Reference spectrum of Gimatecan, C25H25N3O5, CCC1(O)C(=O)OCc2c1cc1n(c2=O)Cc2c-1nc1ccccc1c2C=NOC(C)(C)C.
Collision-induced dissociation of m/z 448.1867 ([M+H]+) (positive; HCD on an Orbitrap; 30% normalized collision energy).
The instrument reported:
330.1245 : 3%, 346.0819 : 3%, 348.1344 : 9%, 375.1220 : 7%, 392.1245 : 100%, 448.1879 : 9%
